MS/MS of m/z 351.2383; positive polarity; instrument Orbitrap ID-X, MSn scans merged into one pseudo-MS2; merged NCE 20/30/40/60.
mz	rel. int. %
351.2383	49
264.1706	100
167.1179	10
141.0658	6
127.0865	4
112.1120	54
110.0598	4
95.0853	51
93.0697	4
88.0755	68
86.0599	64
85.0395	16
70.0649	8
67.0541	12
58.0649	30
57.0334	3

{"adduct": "[M+H]+", "neutral_mass": "350.2318", "formula": "C18H30N4O3", "fragments": "264.1706 C14H22N3O2+; 88.0755 C4H10NO+; 86.0599 C4H8NO+", "smiles": "CCc1onc(C)c1NC(=O)NCC1(N2CCOCC2)CCCCC1"}
